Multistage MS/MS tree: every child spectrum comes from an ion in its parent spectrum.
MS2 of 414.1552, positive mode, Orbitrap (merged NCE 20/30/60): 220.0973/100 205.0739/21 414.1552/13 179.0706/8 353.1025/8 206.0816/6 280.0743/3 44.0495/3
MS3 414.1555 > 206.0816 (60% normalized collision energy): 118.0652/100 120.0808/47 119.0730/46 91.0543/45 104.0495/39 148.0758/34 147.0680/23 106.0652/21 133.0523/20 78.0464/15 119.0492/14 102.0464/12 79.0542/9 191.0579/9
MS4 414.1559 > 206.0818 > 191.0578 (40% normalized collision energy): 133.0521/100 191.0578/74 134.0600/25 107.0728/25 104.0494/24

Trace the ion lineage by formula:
C22H24NO7+ -(C11H12O4)-> C11H12NO3+ -(CH3)-> C10H9NO3+
{"adduct": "[M+H]+", "formula": "C22H23NO7", "class": "Alkaloids and derivatives / Phthalide isoquinolines", "smiles": "COc1ccc2c(c1OC)C(=O)OC2C1c2c(cc3c(c2OC)OCO3)CCN1C", "name": "noscapine", "main_genus": "Papaver"}
